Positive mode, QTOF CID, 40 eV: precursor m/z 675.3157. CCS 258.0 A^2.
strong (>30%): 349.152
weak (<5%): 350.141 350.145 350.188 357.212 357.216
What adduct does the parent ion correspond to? [2M+Na]+. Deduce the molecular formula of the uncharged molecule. C19H22N2O3. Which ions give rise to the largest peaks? 349.152 C19H22N2NaO3+.
